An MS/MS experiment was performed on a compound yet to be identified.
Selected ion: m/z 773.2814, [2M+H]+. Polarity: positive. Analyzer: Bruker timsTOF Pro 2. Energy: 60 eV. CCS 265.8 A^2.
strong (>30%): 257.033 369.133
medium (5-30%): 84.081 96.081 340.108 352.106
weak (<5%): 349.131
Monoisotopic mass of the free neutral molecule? 386.1366. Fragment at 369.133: C17H17F4N4O+. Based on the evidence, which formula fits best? C17H18F4N4O2. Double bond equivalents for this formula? 9. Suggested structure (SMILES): NCC1(O)CCN(C(=O)c2cnn(-c3ccccc3F)c2C(F)(F)F)CC1.
